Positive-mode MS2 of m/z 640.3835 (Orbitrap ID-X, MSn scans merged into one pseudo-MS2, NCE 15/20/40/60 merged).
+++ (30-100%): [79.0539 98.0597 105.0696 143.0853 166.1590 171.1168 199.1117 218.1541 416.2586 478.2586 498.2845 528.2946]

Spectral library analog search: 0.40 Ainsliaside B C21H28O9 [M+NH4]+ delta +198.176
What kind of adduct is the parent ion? [M+H]+
Monoisotopic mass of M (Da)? 639.3771
What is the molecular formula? C37H53NO8
Which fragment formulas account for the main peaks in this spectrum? 498.2845 C29H40NO6+; 218.1541 C14H20NO+; 98.0597 C5H8NO+
2D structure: CON=C1CC2(CC3CC(CC=C(C)CC(C)C=CC=C4COC5C(O)C(C)=CC(C(=O)O3)C45O)O2)OC(C(C)=CC(C)C)C1C
Name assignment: Moxidectin
